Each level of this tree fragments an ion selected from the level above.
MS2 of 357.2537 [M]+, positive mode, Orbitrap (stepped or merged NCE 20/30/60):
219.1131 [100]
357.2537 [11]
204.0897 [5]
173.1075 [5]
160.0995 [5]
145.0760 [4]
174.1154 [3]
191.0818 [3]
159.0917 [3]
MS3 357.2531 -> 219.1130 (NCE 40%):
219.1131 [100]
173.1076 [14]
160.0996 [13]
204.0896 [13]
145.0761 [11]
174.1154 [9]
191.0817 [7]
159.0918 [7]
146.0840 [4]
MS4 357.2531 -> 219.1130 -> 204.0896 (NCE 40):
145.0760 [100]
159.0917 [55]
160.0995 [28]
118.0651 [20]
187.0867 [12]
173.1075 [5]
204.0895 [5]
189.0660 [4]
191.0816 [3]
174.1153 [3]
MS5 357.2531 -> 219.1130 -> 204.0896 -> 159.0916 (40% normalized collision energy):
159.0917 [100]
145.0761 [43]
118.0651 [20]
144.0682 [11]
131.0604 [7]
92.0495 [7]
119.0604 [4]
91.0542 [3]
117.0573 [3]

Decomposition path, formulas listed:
C22H33N2O2+ -(C10H18)-> C12H15N2O2+ -(CH3)-> C11H12N2O2+ -(CHO2)-> C10H11N2+
Q: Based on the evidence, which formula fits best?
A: C22H33N2O2+
Q: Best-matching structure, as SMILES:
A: CCc1n(CC(=O)OC2CC(C)CCC2C(C)C)c2ccccc2[n+]1C
